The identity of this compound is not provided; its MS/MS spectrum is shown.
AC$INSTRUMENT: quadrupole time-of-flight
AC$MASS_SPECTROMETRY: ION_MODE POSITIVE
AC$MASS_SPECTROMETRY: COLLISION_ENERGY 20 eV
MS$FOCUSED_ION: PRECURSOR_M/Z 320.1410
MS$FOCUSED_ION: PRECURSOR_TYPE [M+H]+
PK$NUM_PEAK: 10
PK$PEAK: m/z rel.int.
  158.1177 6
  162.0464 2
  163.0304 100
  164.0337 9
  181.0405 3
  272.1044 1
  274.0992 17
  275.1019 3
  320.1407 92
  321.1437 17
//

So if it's [M+H]+, the molecule itself is 320.1410 - 1.0073 = 319.1337 Da.
Accurate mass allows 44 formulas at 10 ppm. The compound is C16H18FN3O3 (+1.6 ppm, 9 rings plus double bonds).
Annotated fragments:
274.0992 C14H13FN3O2+, loss of ethanol (C2H6O)
163.0304 C8H4FN2O+, loss of C8H15NO2
158.1177 C8H16NO2+, loss of C8H3FN2O
In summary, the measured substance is CCOC(=O)C1CCCN(C(=O)c2c(F)ccc3[nH]cnc23)C1, of composition C16H18FN3O3.
